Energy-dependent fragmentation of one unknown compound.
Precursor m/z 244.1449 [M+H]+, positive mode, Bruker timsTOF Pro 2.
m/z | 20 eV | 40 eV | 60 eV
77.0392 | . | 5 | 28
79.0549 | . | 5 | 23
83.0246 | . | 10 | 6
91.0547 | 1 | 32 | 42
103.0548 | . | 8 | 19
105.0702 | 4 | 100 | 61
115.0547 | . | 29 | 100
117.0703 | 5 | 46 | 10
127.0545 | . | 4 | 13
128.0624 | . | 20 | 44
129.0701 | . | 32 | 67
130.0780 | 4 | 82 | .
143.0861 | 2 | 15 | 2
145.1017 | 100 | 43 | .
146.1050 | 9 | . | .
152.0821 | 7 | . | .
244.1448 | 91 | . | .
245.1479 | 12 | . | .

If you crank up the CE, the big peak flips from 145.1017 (C11H13+) to 115.0547 (C9H7+).
1. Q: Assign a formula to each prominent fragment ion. 145.1017 C11H13+; 143.0861 C11H11+; 130.0780 C10H10+; 129.0701 C10H9+; 128.0624 C10H8+; 127.0545 C10H7+; 117.0703 C9H9+; 115.0547 C9H7+
2. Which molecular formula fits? C14H17N3O
3. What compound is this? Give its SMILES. Cc1nnc(N2CCCC2c2ccccc2C)o1
